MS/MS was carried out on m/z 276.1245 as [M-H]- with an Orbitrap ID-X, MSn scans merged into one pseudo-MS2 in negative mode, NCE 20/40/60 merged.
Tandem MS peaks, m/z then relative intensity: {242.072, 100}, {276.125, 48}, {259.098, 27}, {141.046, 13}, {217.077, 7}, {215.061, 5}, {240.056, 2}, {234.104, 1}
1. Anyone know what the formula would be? C16H15N5
2. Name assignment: dapi
3. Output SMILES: N=C(N)c1ccc(-c2cc3ccc(C(=N)N)cc3[nH]2)cc1
